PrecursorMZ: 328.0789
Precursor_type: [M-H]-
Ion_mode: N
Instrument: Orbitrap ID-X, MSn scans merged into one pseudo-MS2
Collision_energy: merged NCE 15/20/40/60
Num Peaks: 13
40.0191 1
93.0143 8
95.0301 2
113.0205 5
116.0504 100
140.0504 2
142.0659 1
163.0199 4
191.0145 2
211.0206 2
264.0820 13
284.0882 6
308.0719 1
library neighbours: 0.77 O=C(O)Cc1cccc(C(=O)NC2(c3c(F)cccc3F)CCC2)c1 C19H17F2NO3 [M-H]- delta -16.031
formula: C18H13F2NO3
neutral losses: CO2 (carbon dioxide) to 284.0882
smiles: O=C(CC(C(=O)O)c1c[nH]c2ccccc12)c1ccc(F)cc1F
name: Mitochonic acid 5
